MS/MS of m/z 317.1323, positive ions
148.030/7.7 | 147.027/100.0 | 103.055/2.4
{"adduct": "[M+H]+", "neutral_mass": "316.1245", "formula": "C17H20N2O2S", "smiles": "CN1CCCC(C(=O)N(C)Cc2csc3ccccc23)C1=O", "instrument": "Bruker timsTOF Pro 2", "collision_energy": "20/40/60 eV combined", "ccs": "236.4"}
